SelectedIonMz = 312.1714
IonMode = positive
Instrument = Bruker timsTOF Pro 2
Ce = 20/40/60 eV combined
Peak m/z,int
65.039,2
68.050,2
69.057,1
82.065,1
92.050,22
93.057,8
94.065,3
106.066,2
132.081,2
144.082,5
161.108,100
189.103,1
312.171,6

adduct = [M+H]+
formula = C18H21N3O2
smiles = COc1ccc(NC(=O)C2CCCN2Cc2ccccn2)cc1
